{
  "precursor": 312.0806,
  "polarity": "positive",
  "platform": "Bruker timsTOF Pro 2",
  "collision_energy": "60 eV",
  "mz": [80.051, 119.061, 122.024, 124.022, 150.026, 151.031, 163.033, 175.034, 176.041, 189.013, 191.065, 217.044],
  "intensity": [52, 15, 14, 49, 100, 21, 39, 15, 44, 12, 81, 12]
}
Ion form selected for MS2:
[M+H]+
Exact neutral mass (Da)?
311.0728
Neutral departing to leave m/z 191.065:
C6H3NO2
So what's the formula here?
C16H13N3O2S
Structural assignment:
O=C(Nc1ccc2nc(C3CC3)sc2c1)c1cccnc1O
